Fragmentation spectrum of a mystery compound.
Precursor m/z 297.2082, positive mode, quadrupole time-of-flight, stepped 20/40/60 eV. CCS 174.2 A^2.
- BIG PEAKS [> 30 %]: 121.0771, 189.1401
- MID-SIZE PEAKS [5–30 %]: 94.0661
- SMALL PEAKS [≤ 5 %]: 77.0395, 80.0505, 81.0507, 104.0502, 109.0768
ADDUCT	[M+H]+
FORMULA	C18H24N4
SMILES	c1cncc(CNC2CCCc3cn(C4CCCC4)nc32)c1
